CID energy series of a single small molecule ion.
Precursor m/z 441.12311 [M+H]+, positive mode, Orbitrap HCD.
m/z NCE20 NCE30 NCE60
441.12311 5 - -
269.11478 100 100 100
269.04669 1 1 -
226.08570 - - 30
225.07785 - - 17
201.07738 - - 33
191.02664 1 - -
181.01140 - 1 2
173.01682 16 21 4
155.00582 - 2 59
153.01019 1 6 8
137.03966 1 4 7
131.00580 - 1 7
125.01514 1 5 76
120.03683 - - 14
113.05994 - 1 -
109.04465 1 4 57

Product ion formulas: 269.11478 C13H13N6O+; 201.07738 C10H9N4O+; 173.01682 C8H7ClFO+; 155.00582 C8H5ClF+; 125.01514 C7H6Cl+; 120.03683 C8H5F+; 109.04465 C7H6F+. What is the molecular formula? C21H18ClFN6O2. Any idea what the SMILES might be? Cn1nccc1Nc1nccc(-c2ccn(C(CO)c3ccc(Cl)c(F)c3)c(=O)c2)n1. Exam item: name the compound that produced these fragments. Ravoxertinib.
